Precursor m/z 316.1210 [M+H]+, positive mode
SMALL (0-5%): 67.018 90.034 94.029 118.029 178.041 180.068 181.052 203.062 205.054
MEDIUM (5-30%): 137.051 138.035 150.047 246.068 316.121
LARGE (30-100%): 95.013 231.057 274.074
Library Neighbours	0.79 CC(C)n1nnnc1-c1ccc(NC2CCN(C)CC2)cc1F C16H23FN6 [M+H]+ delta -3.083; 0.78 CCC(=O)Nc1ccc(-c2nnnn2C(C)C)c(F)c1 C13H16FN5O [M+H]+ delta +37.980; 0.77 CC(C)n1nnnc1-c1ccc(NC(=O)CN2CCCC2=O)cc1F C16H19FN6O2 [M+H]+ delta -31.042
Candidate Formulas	C15H14FN5O2 (+1.8 ppm), C15H22FNOS2 (+3.3 ppm), C17H17NO5 (+9.7 ppm); 43 CHNOPSFCl formulas within 10 ppm
Formula	C15H14FN5O2
Groups	amide; benzene ring; furan; aryl fluoride
Smiles	n1nnn(C(C)C)c1-c1ccc(NC(=O)c2ccoc2)cc1F
Instrument	Bruker timsTOF Pro 2
Collision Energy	stepped 20/40/60 eV
Ccs	175.1
